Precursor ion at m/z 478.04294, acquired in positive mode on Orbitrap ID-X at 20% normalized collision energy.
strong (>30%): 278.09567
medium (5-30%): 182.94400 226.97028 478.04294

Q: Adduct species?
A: [M+H]+
Q: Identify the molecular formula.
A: C20H20BrN3O4S
Q: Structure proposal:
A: O=C(OCCN1CCN(C2=NS(=O)(=O)c3ccccc32)CC1)c1ccccc1Br
